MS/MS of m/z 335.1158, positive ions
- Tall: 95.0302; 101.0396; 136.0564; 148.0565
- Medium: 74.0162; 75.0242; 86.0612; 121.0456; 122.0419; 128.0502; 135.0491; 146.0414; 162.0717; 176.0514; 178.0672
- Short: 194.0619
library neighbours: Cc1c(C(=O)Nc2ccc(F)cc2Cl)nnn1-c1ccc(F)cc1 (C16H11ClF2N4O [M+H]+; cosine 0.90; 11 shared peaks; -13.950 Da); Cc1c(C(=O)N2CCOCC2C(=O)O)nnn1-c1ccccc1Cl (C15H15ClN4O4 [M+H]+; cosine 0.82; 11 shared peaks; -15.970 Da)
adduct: [M+H]+
candidate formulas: C12H16F2N4O5 (-1.1 ppm), C15H15FN4O4 (+2.4 ppm), C11H20ClN6O2P (+3.4 ppm), C10H16ClFN8O2 (+4.9 ppm); 80 CHNOPSFCl formulas within 10 ppm
formula: C15H15FN4O4
precursor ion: C15H16FN4O4+
groups: carboxylic acid; amide; benzene ring; morpholine; aryl fluoride
smiles: c1cc(-n2nnc(C(=O)N3CCOCC3C(=O)O)c2C)ccc1F
instrument: Bruker timsTOF Pro 2
collision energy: 60 eV
ccs: 175.6
